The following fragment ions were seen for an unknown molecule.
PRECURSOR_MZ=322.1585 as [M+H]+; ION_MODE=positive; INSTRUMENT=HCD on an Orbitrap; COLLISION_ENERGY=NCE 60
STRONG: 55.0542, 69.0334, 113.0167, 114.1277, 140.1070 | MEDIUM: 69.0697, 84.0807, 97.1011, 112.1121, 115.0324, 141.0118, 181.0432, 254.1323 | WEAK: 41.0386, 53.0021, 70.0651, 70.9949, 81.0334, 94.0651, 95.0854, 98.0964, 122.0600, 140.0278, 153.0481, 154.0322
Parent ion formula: C16H24N3O2S+
Identify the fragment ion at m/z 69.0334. C4H5O+
What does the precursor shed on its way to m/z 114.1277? C9H8N2O2S
Write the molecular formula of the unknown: C16H23N3O2S
Assigned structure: CCC1CCCCN1C(=O)Cc1csc(NC(=O)C2CC2)n1
